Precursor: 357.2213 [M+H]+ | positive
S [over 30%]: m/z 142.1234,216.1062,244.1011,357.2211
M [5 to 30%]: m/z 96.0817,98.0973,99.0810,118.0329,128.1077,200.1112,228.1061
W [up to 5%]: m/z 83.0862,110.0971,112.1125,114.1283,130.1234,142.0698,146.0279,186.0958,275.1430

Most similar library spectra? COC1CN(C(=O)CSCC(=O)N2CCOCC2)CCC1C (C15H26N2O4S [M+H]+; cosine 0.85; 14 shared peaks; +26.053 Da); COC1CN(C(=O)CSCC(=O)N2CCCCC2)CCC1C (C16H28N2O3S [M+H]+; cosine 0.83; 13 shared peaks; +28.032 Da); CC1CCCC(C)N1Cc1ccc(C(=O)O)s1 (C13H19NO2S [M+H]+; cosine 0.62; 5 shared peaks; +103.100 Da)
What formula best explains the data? C18H32N2O3S
2D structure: COC1CN(C(=O)CSCC(=O)N(C)C2CCCCC2)CCC1C
Which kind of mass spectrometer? Bruker timsTOF Pro 2
CE: stepped 20/40/60 eV
CCS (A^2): 189.6
